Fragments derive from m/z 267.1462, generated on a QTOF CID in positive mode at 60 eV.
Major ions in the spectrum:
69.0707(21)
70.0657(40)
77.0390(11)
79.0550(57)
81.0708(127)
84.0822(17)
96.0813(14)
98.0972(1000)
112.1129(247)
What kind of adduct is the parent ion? [M+H]+. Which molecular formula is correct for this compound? C12H18N4O3. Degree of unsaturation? 6. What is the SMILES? C1CCCCN(C(=O)Cn2cnc(C(=O)OC)n2)C1.
